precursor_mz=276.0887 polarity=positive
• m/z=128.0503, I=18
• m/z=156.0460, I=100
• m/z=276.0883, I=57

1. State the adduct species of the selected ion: [M+H]+
2. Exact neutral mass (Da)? 275.0807
3. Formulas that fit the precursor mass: C15H9N5O (+2.6 ppm), C11H14FNO6 (+3.3 ppm), C8H19Cl2N3O3 (+3.9 ppm), C9H19F2NO2S2 (-4.0 ppm), C12H15F2NO2S (+8.2 ppm); 29 CHNOPSFCl formulas within 10 ppm
4. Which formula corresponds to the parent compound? C15H9N5O
5. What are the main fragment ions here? 128.0503 C9H6N+
6. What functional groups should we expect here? benzene ring; pyridine
7. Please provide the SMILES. c1ccc2c(-c3nc(-c4cnccn4)no3)cncc2c1
8. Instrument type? Bruker timsTOF Pro 2
9. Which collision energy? 20 eV
10. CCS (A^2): 165.7
